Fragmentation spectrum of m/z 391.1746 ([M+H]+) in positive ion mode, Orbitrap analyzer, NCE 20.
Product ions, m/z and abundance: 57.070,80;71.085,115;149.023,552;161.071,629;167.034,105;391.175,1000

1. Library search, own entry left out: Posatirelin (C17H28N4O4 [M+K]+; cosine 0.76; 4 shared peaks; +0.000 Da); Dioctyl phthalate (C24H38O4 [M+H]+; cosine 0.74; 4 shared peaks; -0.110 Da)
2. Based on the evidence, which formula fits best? C20H21F3N4O
3. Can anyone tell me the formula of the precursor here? C20H22F3N4O+
4. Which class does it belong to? Organoheterocyclic compounds > Diazinanes > Piperazines
5. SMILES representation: O=c1[nH]c2ccccc2n1CCN1CCN(c2cccc(C(F)(F)F)c2)CC1
6. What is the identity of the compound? Flibanserin
